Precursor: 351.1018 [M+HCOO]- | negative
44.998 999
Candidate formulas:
C13H20F2N2S2 (0.0 ppm), C15H18N2O3S (-0.7 ppm), C16H11FN6 (+2.2 ppm), C11H21ClF2O5 (-3.1 ppm), C8H15FN8O2S (+4.3 ppm); 28 CHNOPSFCl formulas within 5 ppm
Deduce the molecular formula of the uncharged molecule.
C15H18N2O3S
SMILES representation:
CC(C)CS(=O)(=O)C1CN(C(=O)c2ccc(C#N)cc2)C1
Instrument:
Orbitrap ID-X
Which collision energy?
NCE 60
